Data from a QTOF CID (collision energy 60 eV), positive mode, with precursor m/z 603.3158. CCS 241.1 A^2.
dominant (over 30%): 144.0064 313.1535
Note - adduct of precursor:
[2M+Na]+
Monoisotopic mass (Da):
290.1630
Which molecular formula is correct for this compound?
C16H22N2O3
Calculated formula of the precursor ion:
C32H44N4NaO6+
Label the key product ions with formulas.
313.1535 C16H22N2NaO3+; 144.0064 C6H3NNaO2+
Functional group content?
amide; pyridine; piperidine
Structure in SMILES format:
O=C(c1cccnc1O)N1CCC(OC2CCCC2)CC1
Compound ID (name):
3-[4-(cyclopentyloxy)piperidine-1-carbonyl]pyridin-2-ol
